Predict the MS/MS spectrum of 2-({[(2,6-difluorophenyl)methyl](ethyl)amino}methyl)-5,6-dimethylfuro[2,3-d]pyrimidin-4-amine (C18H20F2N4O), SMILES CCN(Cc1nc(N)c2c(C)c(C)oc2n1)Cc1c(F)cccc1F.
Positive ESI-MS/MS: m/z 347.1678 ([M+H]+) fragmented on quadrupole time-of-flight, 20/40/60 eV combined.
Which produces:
{"peakList": [[107.061,36],[127.036,149,"C7H5F2+"],[135.056,97],[137.071,28],[147.056,24,"C8H7N2O+"],[149.071,131,"C8H9N2O+"],[176.083,608,"C9H10N3O+"],[219.125,29,"C11H15N4O+"],[347.170,999,"C18H21F2N4O+"]]}
